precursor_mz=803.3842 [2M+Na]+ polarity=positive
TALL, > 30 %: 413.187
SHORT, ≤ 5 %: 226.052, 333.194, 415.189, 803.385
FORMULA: C21H30N2O3S
SMILES: Cc1cc(C)cc(C2=CCN(C(=O)NC3CCC(S(C)(=O)=O)CC3)CC2)c1
INSTRUMENT: Bruker timsTOF Pro 2
COLLISION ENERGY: stepped 20/40/60 eV
CCS: 283.8
